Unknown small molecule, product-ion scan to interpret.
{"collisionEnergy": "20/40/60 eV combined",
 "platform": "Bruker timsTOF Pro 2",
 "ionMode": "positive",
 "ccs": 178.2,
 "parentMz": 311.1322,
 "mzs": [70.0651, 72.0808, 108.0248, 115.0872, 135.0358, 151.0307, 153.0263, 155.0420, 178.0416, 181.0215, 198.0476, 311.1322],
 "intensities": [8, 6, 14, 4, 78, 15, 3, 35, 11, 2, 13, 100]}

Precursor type [M+H]+; M(neutral) = 311.1322 - 1.0073 = 310.1249 Da.
Only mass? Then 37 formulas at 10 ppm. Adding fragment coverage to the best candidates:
C16H20ClFN2O +0.3 ppm, 67%
C15H20FN2O2P +0.9 ppm, 91%
C14H16F2N4O2 +2.6 ppm, 100%
C14H19FN4OS -4.6 ppm, 72%
C17H15FN4O +6.2 ppm, 72%
Note: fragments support C14H16F2N4O2 best. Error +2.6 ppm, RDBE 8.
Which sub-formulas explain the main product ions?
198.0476 C8H6F2N3O+, loss of C6H11NO
178.0416 C8H5FN3O+, loss of C6H12FNO
108.0248 C6H3FN+, loss of C8H14FN3O2
72.0808 C4H10N+, loss of C10H7F2N3O2
70.0651 C4H8N+, loss of C10H9F2N3O2
Possible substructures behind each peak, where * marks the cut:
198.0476 *c1nc(-c2ccc(C(F)F)nc2)no1
72.0808 *NC(*)C(C)C
70.0651 *NC(*)C(C)C
The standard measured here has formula C14H16F2N4O2 and structure c1(-c2noc(C(NC(C)=O)C(C)C)n2)ccc(C(F)F)nc1.
